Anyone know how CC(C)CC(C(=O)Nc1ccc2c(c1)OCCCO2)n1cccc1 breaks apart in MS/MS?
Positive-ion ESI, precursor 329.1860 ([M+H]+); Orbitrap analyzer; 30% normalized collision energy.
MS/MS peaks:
['80.0490': 46; '94.0646': 7; '136.1116': 100; '190.1334': 3]
